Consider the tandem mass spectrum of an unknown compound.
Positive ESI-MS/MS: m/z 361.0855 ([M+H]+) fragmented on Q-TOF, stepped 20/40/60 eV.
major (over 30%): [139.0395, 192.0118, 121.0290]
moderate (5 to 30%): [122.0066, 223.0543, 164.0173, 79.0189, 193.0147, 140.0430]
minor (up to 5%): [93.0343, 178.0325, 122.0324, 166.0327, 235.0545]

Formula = C17H16N2O5S
Smiles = Cc1oc(CN(C)C(=O)c2ccc3c(c2)NC(=O)CS3)cc1C(=O)O
